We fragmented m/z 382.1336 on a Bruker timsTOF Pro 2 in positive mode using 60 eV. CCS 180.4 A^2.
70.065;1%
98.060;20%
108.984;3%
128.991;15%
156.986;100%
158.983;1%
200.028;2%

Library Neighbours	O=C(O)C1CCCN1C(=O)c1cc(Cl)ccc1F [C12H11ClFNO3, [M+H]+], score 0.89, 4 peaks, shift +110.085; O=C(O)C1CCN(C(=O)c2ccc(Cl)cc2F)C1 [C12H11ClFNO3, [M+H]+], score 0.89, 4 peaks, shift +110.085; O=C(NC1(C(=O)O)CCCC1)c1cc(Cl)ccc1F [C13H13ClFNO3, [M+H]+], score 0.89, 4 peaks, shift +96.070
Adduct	[M+H]+
Formula	C18H21ClFN3O3
Fragments	156.986 C7H3ClFO+, 128.991 C6H3ClF+, 98.060 C5H8NO+
Smiles	O=C1CCCC(CC(=O)N2CCN(C(=O)c3ccc(Cl)cc3F)CC2)N1
